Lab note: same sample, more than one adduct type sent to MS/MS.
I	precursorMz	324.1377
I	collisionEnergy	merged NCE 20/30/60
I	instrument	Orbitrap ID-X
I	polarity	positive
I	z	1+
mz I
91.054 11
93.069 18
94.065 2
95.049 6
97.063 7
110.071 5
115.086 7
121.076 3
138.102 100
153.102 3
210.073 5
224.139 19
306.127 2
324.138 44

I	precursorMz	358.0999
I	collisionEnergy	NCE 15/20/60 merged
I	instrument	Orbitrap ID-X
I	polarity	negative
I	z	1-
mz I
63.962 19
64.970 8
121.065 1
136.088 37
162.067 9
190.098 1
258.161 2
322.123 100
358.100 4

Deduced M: 323.1304 from 324.1377 as [M+H]+; 323.1305 from 358.0999 as [M+Cl]-.
1. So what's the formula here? C15H21N3O3S
2. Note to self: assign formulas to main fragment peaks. from the [M+Cl]- precursor, 322.123 C15H20N3O3S-; 162.067 C8H8N3O-; 136.088 C7H10N3-; 64.970 HO2S-; 63.962 O2S-
3. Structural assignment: Cc1c(NC(=O)C2CC23CCS(=O)(=O)CC3)n[nH]c1C1CC1
